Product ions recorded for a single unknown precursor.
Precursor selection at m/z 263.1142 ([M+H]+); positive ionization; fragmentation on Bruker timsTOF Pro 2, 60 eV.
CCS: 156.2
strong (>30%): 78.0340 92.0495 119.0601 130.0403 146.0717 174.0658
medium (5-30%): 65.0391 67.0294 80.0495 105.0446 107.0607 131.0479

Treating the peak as [M+H]+ leaves a neutral of 263.1142 - 1.0073 = 262.1069 Da.
Accurate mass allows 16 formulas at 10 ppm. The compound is C12H14N4O3 (+1.3 ppm, 8 rings plus double bonds).
Proposed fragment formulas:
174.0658 C9H8N3O+, loss of C3H7NO2
146.0717 C8H8N3+, loss of C4H7NO3
130.0403 C7H4N3+, loss of C5H11NO3
Substructure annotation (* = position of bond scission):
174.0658 *C(=O)c1cnn2c(C)cc(C)nc12
146.0717 *c1cnn2c(C)cc(C)nc12
Result: methyl 2-({5,7-dimethylpyrazolo[1,5-a]pyrimidin-3-yl}formamido)acetate | C12H14N4O3 | COC(=O)CNC(=O)c1cnn2c(C)cc(C)nc12
